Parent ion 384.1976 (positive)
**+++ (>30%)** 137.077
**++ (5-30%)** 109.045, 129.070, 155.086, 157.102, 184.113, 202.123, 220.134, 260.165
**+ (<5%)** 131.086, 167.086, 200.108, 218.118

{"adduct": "[M+H]+", "candidate_formulas": "C23H26FNO3 (+1.7 ppm), C11H29N9O2S2 (+4.6 ppm), C16H31F2N3OS2 (+6.9 ppm), C21H25F4NO (+8.1 ppm), C10H26ClF4N9 (-8.5 ppm); 59 CHNOPSFCl formulas within 10 ppm", "formula": "C23H26FNO3", "smiles": "CC(C)(C(=O)N1CCC(Cc2ccccc2C(=O)O)CC1)c1ccc(F)cc1", "name": "2-({1-[2-(4-fluorophenyl)-2-methylpropanoyl]piperidin-4-yl}methyl)benzoic acid", "instrument": "Bruker timsTOF Pro 2", "collision_energy": "40 eV", "ccs": "191.3"}
